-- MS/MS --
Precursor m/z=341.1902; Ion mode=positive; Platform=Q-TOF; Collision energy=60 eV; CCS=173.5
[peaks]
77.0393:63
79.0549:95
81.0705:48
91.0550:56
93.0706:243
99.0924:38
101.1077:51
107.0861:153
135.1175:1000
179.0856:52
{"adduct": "[M+H]+", "neutral_mass": "340.1821", "fragments": "135.1175 C10H15+; 107.0861 C8H11+; 93.0706 C7H9+", "formula": "C17H28N2O3S", "rdbe": "5", "groups": "amide, sulfonamide", "smiles": "CS(=O)(=O)N1CCCN(C(=O)C2C3CC4CC(C3)CC2C4)CC1"}
